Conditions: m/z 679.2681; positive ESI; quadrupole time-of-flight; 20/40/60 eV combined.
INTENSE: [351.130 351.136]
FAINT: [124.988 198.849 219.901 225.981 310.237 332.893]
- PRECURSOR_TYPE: [2M+Na]+
- what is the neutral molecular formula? C16H19F3N2O2
